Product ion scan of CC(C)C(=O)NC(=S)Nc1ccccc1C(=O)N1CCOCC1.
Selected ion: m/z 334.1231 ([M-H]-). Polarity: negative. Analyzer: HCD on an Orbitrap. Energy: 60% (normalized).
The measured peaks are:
peaks = [(41.9980,21,"CNO-"),(86.0605,100,"C4H8NO-"),(117.0452,4,"C7H5N2-"),(136.0397,2),(161.0347,3),(230.0923,5)]
